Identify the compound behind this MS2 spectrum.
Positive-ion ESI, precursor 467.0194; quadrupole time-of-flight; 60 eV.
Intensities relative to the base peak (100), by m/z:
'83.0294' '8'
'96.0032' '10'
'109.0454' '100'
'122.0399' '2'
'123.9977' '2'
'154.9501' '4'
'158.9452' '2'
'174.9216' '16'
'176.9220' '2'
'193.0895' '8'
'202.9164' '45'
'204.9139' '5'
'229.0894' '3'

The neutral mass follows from [M+H]+ as 467.0194 - 1.0073 = 466.0121 Da.
Elemental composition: C18H16BrFN4O3S, +2.3 ppm, RDBE 12.
Here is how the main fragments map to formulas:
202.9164 C6H4BrOS+, loss of C12H13FN4O2
174.9216 C5H4BrS+, loss of C13H13FN4O3
109.0454 C7H6F+, loss of C11H11BrN4O3S; fluorobenzyl
Fragment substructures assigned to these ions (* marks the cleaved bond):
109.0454 *Cc1cccc(F)c1
Hence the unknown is O=C(CCS(=O)(=O)c1ccc(Br)cc1)Nc1ncn(Cc2cccc(F)c2)n1, corresponding to C18H16BrFN4O3S.
